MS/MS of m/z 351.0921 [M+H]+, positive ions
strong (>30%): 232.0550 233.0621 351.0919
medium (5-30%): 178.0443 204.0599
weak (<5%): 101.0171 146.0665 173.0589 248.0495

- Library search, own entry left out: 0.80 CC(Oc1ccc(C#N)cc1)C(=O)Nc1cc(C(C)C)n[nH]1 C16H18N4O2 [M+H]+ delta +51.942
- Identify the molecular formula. C18H14N4O2S
- 2D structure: CC(Oc1ccc(C#N)cc1)C(=O)Nc1nc(-c2ccccc2)ns1
- Which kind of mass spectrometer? Bruker timsTOF Pro 2
- CE: 20 eV
- Collision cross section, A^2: 191.1
